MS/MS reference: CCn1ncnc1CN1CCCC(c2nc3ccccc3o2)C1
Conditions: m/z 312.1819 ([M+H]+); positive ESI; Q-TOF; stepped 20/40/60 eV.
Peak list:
                 m/z    RelativeIntensity           Annotation
==============================================================
             96.0818                    9              C6H10N+
            146.0609                   48              C9H8NO+
            170.0610                    3             C11H8NO+
            172.0768                   19            C11H10NO+
            186.0924                   13            C12H12NO+
            193.1459                    4            C10H17N4+
            215.1192                  100           C13H15N2O+
            312.1824                   40           C17H22N5O+
Ion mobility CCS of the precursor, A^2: 169.7
